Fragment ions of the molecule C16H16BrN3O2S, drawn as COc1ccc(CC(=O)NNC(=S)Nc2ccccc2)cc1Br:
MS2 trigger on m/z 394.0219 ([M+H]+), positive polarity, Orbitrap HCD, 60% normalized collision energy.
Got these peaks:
198.975	1.000 (C8H8BrO+)
151.032	0.093 (C7H7N2S+)
148.039	0.043
136.021	0.098 (C7H6NS+)
135.068	0.051 (C8H9NO+)
134.060	0.032 (C8H8NO+)
121.065	0.059 (C8H9O+)
109.011	0.029
105.033	0.073 (C7H5O+)
95.049	0.054
94.065	0.242 (C6H8N+)
93.057	0.027 (C6H7N+)
92.049	0.048 (C6H6N+)
75.001	0.068 (CH3N2S+)
73.039	0.073 (C2H5N2O+)
55.029	0.032 (C2H3N2+)
